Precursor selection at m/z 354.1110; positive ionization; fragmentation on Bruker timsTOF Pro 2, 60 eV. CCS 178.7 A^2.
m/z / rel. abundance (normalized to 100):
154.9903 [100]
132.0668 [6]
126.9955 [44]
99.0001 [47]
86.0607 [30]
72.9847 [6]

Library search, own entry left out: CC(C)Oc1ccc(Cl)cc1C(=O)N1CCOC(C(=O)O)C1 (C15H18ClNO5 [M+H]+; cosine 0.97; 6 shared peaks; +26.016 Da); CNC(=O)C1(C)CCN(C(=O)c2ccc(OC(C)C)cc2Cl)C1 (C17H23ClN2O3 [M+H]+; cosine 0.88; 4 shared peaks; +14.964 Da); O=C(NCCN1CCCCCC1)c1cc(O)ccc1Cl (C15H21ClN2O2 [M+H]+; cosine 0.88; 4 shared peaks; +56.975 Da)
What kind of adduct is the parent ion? [M+H]+
Based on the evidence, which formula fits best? C17H20ClNO5
State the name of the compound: 4-[5-chloro-2-(cyclopentyloxy)benzoyl]morpholine-2-carboxylic acid
What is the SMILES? O=C(O)C1CN(C(=O)c2cc(Cl)ccc2OC2CCCC2)CCO1
